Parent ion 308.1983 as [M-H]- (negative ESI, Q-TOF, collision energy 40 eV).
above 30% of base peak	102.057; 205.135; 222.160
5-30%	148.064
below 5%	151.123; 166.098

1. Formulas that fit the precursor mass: C16H27N3O3 (+1.1 ppm), C15H32ClNO3 (-4.8 ppm), C14H24FN7 (-6.9 ppm), C14H26F3N3O (+9.0 ppm); 15 CHNOPSFCl formulas within 10 ppm
2. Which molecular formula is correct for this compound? C16H27N3O3
3. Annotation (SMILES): Cc1nn(CC(C)C)c(C)c1CCC(=O)NC(C)CC(=O)O
